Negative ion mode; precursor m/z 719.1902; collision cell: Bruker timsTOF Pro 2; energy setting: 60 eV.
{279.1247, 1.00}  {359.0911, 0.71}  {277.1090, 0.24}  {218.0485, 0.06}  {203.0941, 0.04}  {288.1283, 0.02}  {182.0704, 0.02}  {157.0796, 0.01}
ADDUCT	[2M-H]-
NEUTRAL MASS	360.0989
FORMULA	C17H17ClN4O3
FRAGMENTS	279.1247 C16H15N4O-; 277.1090 C16H13N4O-; 218.0485 C11H9ClN3-; 203.0941 C10H11N4O-
SMILES	O=C(O)C1CCCN1C(=O)c1nc(C2CC2)n(-c2ccccc2Cl)n1
